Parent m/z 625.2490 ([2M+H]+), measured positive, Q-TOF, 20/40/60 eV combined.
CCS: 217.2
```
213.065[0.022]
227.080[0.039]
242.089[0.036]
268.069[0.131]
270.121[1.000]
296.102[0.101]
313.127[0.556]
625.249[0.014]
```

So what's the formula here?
C14H15F3N4O
Structure, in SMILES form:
N#Cc1ccc(N2CCCN(C(N)=O)CC2)cc1C(F)(F)F
Name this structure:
4-[4-cyano-3-(trifluoromethyl)phenyl]-1,4-diazepane-1-carboxamide
